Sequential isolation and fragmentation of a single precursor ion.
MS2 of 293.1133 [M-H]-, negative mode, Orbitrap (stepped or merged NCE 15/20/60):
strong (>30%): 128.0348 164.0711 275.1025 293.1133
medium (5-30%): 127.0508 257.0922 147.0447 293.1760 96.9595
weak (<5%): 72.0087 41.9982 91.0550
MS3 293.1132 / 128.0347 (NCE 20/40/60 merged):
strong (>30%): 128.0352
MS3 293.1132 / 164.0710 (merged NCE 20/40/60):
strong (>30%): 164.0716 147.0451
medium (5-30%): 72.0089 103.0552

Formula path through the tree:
C14H17N2O5-, minus C9H11NO2 gives C5H6NO3-
C14H17N2O5-, minus C5H7NO3 gives C9H10NO2-
Formula: C14H18N2O5
Class: Amino acids, peptides, and analogues
Np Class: Amino acids and Peptides / Small peptides / Dipeptides
Name: H-gamma-glu-phe-oh
Smiles: NC(CCC(=O)NC(Cc1ccccc1)C(=O)O)C(=O)O
Main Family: Amaryllidaceae
